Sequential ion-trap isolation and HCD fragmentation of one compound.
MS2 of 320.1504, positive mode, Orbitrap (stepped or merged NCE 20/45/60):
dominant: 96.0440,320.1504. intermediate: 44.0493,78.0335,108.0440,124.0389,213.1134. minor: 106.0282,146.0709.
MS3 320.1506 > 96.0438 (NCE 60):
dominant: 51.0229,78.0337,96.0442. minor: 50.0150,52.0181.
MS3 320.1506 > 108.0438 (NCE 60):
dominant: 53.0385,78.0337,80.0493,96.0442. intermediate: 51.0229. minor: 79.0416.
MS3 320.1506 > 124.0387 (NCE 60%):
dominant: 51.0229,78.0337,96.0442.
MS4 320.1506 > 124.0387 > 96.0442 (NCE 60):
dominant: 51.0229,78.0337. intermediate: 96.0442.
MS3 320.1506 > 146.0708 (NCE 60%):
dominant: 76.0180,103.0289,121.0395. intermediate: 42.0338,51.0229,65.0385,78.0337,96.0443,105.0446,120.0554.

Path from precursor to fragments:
C18H18N5O+ -(C13H12N4)-> C5H6NO+
C18H18N5O+ -(C12H12N4)-> C6H6NO+
C18H18N5O+ -(C10H10N2O)-> C8H8N3+
Q: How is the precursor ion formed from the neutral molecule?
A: [M+H]+
Q: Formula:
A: C18H17N5O
Q: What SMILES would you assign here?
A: N#Cc1ccc(N2CC3CN(C(=O)c4ccccn4)CC3C2)nc1
